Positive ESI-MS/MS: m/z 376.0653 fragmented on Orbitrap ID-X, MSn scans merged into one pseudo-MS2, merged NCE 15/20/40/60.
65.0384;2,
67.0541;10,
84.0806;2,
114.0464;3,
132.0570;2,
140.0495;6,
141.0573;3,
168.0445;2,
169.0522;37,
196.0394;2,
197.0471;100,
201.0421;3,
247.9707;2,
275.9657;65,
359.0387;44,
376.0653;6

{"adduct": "[M+H]+", "formula": "C17H18BrN3O2", "smiles": "NC(CNC(=O)c1cccnc1Oc1ccc(Br)cc1)C1CC1"}
